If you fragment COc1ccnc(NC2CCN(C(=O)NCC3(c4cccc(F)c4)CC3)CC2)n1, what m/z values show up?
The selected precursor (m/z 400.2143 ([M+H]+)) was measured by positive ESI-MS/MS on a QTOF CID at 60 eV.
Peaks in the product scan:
164.0826 999
126.0671 904
109.0425 878
235.1197 254 C11H15N4O2+
84.0815 207 C5H10N+
138.0672 136
70.0292 124 C3H4NO+
192.1139 91
94.0401 88 C4H4N3+
121.0452 87 C8H6F+
152.0466 82
149.0776 76 C10H10F+
Ion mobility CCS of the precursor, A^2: 186.2
